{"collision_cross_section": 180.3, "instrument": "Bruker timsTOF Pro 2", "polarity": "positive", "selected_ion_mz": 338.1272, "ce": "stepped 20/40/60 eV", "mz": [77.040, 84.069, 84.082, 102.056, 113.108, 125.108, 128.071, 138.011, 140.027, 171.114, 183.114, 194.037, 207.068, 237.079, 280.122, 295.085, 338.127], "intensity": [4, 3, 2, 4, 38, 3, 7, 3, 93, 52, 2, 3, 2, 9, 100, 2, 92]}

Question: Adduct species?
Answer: [M+H]+
Question: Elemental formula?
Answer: C16H20ClN3O3
Question: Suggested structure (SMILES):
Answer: O=C(CO)N1CCN(C2CCN(c3ccccc3Cl)C2=O)CC1
